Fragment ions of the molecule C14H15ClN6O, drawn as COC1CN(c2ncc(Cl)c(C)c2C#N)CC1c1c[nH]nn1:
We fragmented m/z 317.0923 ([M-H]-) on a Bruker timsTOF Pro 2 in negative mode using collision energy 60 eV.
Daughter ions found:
s, above 30% of base peak: m/z 130.0410 [C7H4N3-]
m, 5-30%: m/z 89.0134 [C5HN2-]	94.0290	94.0402 [C4H4N3-]	129.0329	156.0565 [C9H6N3-]	166.0172 [C7H5ClN3-]	179.0495
